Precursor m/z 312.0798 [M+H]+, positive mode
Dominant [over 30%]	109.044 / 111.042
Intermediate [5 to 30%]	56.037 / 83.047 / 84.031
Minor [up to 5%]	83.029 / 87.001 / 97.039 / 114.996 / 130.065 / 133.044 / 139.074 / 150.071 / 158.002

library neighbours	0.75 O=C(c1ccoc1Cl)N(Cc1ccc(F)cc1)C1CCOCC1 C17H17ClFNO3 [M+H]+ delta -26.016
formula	C13H14FN3O3S
diagnostic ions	109.044 = fluorobenzyl
smiles	CCOc1ncc(NS(=O)(=O)Cc2ccccc2F)cn1
name	N-(2-ethoxypyrimidin-5-yl)-1-(2-fluorophenyl)methanesulfonamide
instrument	Orbitrap ID-X
collision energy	60% (normalized)
